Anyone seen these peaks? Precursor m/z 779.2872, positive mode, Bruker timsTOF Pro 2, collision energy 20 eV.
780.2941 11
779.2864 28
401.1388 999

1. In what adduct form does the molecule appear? [2M+Na]+
2. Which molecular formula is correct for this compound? C21H19FN4O2
3. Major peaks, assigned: 401.1388 C21H19FN4NaO2+
